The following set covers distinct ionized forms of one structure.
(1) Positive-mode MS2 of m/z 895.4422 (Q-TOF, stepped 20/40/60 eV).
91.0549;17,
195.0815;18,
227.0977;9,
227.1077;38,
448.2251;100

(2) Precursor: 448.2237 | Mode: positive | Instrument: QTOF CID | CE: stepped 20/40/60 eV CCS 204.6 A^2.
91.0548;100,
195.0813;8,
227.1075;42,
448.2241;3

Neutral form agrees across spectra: 447.2175 from 895.4422 as [2M+H]+; 447.2164 from 448.2237 as [M+H]+.
Q: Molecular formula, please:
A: C26H29N3O4
Q: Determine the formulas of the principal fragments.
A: from the [2M+H]+ precursor, 448.2251 C26H30N3O4+; 227.1077 C15H15O2+; 195.0815 C14H11O+; 91.0549 C7H7+
Q: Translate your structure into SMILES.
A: COc1cc(CN(C)C(=O)c2cc(N3CCOCC3)ccn2)ccc1OCc1ccccc1
